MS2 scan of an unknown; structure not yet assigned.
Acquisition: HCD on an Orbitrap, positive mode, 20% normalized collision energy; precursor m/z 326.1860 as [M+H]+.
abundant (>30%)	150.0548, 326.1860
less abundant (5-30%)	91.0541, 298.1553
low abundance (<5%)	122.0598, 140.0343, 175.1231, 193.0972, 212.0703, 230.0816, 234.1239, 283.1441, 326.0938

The [M+H]+ assignment implies a neutral mass of 326.1860 - 1.0073 = 325.1787 Da.
Candidates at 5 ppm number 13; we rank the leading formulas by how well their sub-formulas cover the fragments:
C19H23N3O2 -0.9 ppm, 96%
C16H24FN3O3 -4.4 ppm, 93%
C11H25ClFN7O -1.8 ppm, 85%
Consensus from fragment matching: C19H23N3O2 (-0.9 ppm error, RDBE 10).
My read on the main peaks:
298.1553 C17H20N3O2+, loss of ethylene (C2H4)
283.1441 C17H19N2O2+, loss of C2H5N
234.1239 C12H16N3O2+, loss of toluene (C7H8)
150.0548 C8H8NO2+, loss of C11H16N2
91.0541 C7H7+, loss of C12H17N3O2; benzyl/tropylium
Proposed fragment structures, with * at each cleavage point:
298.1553 *Oc1ncccc1C(=O)N1CCN(Cc2ccccc2)CC1
234.1239 *N1CCN(C(=O)c2cccnc2OCC)CC1
150.0548 *C(=O)c1cccnc1OCC
91.0541 *Cc1ccccc1
Pretty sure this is CCOc1ncccc1C(=O)N1CCN(Cc2ccccc2)CC1 - formula checks out as C19H23N3O2.
